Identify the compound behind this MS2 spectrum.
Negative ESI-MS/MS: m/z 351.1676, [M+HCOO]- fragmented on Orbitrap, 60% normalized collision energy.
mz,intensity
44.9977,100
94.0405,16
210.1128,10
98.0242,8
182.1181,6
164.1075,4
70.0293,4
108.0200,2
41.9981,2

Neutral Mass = 306.1692
Precursor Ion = C16H23N4O5-
Fragments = 210.1128 C11H16NO3-, 98.0242 C4H4NO2-, 94.0405 C4H4N3-
Formula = C15H22N4O3
Rdbe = 7
Groups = amide; lactam; alcohol; pyrazole
Smiles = O=C(NC1CCC(CO)CC1)C1CC(=O)N(c2cn[nH]c2)C1
